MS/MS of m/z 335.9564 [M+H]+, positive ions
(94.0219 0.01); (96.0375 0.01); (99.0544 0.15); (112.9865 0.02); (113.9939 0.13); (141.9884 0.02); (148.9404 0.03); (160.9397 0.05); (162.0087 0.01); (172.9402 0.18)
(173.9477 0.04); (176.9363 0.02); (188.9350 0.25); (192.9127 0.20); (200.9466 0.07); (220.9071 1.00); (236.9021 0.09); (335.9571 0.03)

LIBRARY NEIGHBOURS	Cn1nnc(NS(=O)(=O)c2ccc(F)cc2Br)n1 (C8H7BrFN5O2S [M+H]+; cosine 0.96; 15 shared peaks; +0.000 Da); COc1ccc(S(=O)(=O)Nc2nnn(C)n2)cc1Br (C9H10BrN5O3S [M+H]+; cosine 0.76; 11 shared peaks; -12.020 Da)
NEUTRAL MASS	334.9488
FORMULA	C8H7BrFN5O2S
FRAGMENTS	220.9071 C6H3BrFOS+, 192.9127 C5H3BrFS+, 172.9402 C6H3BrF+
SMILES	Cn1nnc(NS(=O)(=O)c2ccc(Br)cc2F)n1
INSTRUMENT	Bruker timsTOF Pro 2
COLLISION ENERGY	40 eV
CCS	158.8
